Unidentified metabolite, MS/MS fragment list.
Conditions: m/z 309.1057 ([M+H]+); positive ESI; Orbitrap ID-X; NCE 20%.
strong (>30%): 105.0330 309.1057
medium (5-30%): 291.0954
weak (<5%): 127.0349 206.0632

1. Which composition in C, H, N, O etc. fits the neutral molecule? C18H16N2OS
2. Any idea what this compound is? INH1
3. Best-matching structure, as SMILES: Cc1ccc(-c2csc(NC(=O)c3ccccc3)n2)c(C)c1
